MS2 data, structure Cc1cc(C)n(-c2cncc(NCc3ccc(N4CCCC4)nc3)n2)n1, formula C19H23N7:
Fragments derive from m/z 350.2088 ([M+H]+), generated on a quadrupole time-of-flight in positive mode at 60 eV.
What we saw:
Intense [above 30% of base peak]: [106.065 133.076 [C8H9N2+] 161.108 [C10H13N2+]]
Moderate [5-30%]: [92.050 [C6H6N+] 107.061 [C6H7N2+] 118.065 [C8H8N+] 119.063 147.092 [C9H11N2+] 149.107 [C9H13N2+] 160.100 [C10H12N2+]]
Faint [below 5%]: [77.039 [C6H5+] 78.034 [C5H4N+] 79.054 132.068 [C8H8N2+] 132.081 [C9H10N+] 144.081 [C10H10N+] 145.078 [C9H9N2+] 146.084 [C9H10N2+]]
